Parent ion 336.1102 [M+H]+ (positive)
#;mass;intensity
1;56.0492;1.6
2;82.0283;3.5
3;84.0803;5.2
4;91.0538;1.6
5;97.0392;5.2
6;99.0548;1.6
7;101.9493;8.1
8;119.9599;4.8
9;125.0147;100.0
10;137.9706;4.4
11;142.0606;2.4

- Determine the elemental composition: C16H18ClN3O3
- Please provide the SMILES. CCCC(C(=O)NCc1cc(=O)[nH]c(=O)[nH]1)c1ccc(Cl)cc1
- Instrument: Orbitrap ID-X
- Energy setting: NCE 60
